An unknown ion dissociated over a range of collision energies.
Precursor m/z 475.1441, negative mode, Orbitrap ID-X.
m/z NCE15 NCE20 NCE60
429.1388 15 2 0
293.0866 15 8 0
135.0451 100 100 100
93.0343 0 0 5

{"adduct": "[M+HCOO]-", "fragments": "429.1388 C19H25O11-, 293.0866 C11H17O9-, 135.0451 C8H7O2-", "formula": "C19H26O11", "smiles": "CC(=O)c1ccc(OC2OC(COC3OCC(O)C(O)C3O)C(O)C(O)C2O)cc1", "name": "Bungeiside C"}
